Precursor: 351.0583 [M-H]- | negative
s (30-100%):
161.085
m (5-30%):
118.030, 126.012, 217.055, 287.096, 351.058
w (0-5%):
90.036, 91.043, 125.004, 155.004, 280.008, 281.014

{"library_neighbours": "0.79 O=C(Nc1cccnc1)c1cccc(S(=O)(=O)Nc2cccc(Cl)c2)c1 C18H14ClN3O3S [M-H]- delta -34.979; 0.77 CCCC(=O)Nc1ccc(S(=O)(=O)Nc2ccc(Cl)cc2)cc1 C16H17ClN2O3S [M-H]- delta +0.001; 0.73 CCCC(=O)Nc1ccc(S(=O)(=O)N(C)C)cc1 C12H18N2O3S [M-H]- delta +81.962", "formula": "C16H17ClN2O3S", "fragments": "126.012 C6H5ClN-; 118.030 C7H4NO-; 91.043 C6H5N-; 90.036 C6H4N-", "smiles": "CCCC(=O)Nc1cccc(S(=O)(=O)Nc2cccc(Cl)c2)c1", "name": "N-{3-[(3-chlorophenyl)sulfamoyl]phenyl}butanamide", "instrument": "Bruker timsTOF Pro 2", "collision_energy": "40 eV", "ccs": "180.6"}
